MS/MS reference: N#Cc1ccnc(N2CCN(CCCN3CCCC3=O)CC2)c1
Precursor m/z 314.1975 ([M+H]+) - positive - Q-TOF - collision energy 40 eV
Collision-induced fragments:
strong (>30%): 126.0918 98.0602
medium (5-30%): 70.0652 146.0718
weak (<5%): 172.0874
